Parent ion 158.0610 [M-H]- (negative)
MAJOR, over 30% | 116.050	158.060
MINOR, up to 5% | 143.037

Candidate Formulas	C10H9NO (-0.9 ppm)
Formula	C10H9NO
Precursor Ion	C10H8NO-
Fragments	143.037 C9H5NO-; 116.050 C8H6N-
Class	Organoheterocyclic compounds > Indoles and derivatives
Groups	ketone, benzene ring, indole
Name	3-Acetylindole
Smiles	CC(=O)c1c[nH]c2ccccc12
Reported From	Strychnos cathayensis
Instrument	Orbitrap ID-X
Collision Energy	NCE 45
